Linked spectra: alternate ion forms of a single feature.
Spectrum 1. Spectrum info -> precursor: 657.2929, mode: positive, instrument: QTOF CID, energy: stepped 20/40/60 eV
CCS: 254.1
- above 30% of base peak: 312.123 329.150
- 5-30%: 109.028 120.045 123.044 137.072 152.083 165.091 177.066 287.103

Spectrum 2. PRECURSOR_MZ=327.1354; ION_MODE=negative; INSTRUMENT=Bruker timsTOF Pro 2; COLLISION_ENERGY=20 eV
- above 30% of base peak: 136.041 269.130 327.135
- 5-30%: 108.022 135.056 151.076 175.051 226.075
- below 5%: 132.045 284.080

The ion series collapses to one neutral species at 328.1428 from 657.2929 as [2M+H]+; 328.1427 from 327.1354 as [M-H]-.
Which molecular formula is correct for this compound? C18H20N2O4
Annotated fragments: from the [2M+H]+ precursor, 329.150 C18H21N2O4+, 312.123 C18H18NO4+, 287.103 C15H15N2O4+, 177.066 C9H9N2O2+, 120.045 C7H6NO+
Proposed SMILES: CCCOc1ccc(OCC(=O)Nc2ccc(C(N)=O)cc2)cc1
Name: 4-[2-(4-propoxyphenoxy)acetamido]benzamide
